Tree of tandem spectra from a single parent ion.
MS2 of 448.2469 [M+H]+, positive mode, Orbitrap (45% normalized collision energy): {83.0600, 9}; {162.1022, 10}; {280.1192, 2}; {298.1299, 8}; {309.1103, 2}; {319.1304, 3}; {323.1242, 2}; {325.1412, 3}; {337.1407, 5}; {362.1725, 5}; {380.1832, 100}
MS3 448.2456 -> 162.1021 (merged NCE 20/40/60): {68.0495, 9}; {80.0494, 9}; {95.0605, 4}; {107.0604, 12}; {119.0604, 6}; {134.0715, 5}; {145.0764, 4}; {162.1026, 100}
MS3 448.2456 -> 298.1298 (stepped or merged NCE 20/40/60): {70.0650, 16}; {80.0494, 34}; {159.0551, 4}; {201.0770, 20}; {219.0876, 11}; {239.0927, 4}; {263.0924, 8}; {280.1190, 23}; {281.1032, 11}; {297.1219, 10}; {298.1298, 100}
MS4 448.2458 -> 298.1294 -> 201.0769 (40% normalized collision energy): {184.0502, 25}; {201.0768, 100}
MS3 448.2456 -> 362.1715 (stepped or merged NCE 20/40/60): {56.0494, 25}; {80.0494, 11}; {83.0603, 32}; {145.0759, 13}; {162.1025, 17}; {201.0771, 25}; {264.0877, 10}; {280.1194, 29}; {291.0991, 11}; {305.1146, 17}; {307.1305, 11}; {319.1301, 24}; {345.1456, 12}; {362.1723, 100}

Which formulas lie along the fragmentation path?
C24H30N7O2+ -(C15H18N4O2)-> C9H12N3+
C24H30N7O2+ -(C5H10O)-> C19H20N7O+
Formula	C24H29N7O2
Smiles	CC(=O)c1c(C)c2cnc(Nc3ccc(N4CCNCC4)cn3)nc2n(C2CCCC2)c1=O
Name	Palbociclib
